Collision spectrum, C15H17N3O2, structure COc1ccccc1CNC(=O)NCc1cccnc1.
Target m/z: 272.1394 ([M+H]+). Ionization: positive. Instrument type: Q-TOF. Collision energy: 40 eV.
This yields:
80.049:2[C5H6N+] 91.054:29[C7H7+] 92.051:14[C6H6N+] 93.057:28[C6H7N+] 107.061:4[C6H7N2+] 109.076:5[C6H9N2+] 121.065:9[C8H9O+] 135.056:100[C7H7N2O+]
CCS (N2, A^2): 163.8
